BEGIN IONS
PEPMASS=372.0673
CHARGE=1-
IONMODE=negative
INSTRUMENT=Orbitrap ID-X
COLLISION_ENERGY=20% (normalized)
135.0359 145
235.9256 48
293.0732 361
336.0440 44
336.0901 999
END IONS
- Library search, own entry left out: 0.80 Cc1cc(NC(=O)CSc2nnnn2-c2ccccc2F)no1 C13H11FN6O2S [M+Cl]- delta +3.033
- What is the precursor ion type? [M+Cl]-
- Formula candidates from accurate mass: C17H12FN5O2 (+1.2 ppm), C14H13F2N5O3 (-2.2 ppm), C11H19F4NO4S (+2.4 ppm), C20H11N5O (+4.6 ppm); 36 CHNOPSFCl formulas within 5 ppm
- So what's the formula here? C17H12FN5O2
- Give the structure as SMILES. O=C(NCc1nnnn1-c1ccc(F)cc1)c1cc2ccccc2o1
